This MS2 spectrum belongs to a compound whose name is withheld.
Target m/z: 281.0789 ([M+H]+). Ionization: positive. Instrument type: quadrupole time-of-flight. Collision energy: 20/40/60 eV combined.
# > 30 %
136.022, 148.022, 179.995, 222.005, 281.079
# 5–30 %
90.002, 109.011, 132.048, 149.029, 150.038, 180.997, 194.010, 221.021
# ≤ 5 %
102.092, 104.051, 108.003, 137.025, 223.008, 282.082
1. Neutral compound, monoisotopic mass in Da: 280.0704
2. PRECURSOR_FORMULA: C13H17N2OS2+
3. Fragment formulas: 222.005 C10H8NOS2+; 194.010 C9H8NS2+; 179.995 C8H6NS2+; 148.022 C8H6NS+; 136.022 C7H6NS+
4. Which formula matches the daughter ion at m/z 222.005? C10H8NOS2+
5. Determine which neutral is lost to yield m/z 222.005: C3H9N
6. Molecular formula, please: C13H16N2OS2
7. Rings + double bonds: 7
8. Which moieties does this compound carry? amide, thioether, benzene ring, thiazole
9. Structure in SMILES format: CC(C)NC(=O)CSCc1nc2ccccc2s1
